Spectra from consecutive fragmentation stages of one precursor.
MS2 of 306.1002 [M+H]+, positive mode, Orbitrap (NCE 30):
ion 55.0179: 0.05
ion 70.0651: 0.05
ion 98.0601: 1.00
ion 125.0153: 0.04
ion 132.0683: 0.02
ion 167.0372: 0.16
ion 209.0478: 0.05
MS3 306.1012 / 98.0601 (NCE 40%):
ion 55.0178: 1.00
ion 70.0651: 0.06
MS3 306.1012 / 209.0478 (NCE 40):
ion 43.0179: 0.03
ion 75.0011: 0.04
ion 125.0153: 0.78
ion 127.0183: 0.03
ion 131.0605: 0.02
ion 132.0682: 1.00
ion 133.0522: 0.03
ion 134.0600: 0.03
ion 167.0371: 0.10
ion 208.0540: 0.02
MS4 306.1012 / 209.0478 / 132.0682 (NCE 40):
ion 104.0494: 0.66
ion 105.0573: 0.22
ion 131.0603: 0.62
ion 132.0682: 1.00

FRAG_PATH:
C15H17ClN3O2+, minus C10H9ClN2O gives C5H8NO+
C15H17ClN3O2+, minus C5H7NO gives C10H10ClN2O+, minus C2H2ClO gives C8H8N2+
Q: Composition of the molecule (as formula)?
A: C15H16ClN3O2
Q: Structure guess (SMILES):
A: O=C1CCCC(Cc2nc(Cc3cccc(Cl)c3)no2)N1
